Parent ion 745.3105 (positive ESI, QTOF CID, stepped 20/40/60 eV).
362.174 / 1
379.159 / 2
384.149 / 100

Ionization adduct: [2M+Na]+. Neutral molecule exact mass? 361.1602. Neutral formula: C19H21F2N3O2. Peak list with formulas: 384.149 C19H21F2N3NaO2+.
